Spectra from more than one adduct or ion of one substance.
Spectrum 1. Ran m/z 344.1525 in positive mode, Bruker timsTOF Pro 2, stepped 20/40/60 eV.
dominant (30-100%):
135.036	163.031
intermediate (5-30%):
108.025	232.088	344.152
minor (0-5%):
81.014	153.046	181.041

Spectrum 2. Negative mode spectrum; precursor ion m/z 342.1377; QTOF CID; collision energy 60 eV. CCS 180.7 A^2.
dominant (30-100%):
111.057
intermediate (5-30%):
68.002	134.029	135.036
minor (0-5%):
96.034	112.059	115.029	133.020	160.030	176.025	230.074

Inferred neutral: 343.1452 from 344.1525 as [M+H]+; 343.1450 from 342.1377 as [M-H]-
1. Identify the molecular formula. C17H18FN5O2
2. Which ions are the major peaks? from the [M+H]+ precursor, 232.088 C12H11FN3O+; 163.031 C8H4FN2O+; 135.036 C7H4FN2+
3. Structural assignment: c12cc(F)cc(C(=O)N3CCCC3c3noc(C(C)C)n3)c1nc[nH]2
4. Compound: 6-fluoro-4-{2-[5-(propan-2-yl)-1,2,4-oxadiazol-3-yl]pyrrolidine-1-carbonyl}-1H-1,3-benzodiazole
